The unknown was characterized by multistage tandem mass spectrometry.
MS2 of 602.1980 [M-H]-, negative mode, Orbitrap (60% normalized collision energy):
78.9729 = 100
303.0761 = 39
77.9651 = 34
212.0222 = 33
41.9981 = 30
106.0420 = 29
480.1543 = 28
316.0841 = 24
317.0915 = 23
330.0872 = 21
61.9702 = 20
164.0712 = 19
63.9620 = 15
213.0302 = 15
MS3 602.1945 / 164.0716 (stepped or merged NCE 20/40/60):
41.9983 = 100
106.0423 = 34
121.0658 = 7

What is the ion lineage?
C32H32N3O7S-, minus C23H22N2O5S gives C9H10NO2-
- Predicted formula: C32H33N3O7S
- Give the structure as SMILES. CCOc1c2c(c(OCC)c3ncccc13)CN(c1ccc(CS(=O)(=O)NC(=O)Cc3ccccc3OC)cc1C)C2=O
